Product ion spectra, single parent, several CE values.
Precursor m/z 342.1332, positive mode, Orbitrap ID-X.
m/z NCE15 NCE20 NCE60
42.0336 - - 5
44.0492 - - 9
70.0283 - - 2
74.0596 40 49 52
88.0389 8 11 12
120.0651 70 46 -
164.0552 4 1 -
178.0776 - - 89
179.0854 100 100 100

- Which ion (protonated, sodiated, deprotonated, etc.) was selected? [M+H]+
- Empirical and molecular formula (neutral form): C19H19NO5
- How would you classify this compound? Fluorenes
- Give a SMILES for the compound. COCC(NC(=O)OCC1c2ccccc2-c2ccccc21)C(=O)O
- Title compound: Fmoc-O-methyl-D-Ser
